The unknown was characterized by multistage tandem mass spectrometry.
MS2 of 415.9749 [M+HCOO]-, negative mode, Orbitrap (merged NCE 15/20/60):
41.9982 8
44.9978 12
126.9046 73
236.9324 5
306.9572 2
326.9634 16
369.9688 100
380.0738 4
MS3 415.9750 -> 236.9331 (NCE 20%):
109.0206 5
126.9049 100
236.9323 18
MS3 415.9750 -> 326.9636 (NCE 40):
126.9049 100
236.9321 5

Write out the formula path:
C10H12FIN3O6- -(C5H9NO6)-> C5H3FIN2-
C10H12FIN3O6- -(C2H3NO3)-> C8H9FIN2O3-
- Molecular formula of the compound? C9H11FIN3O4
- Ontology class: Pyrimidine 2-deoxyribonucleosides
- Connectivity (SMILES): FC1C(O)C(CO)OC1n1cc(I)c(N)nc1=O
- Molecule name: Fiacitabine
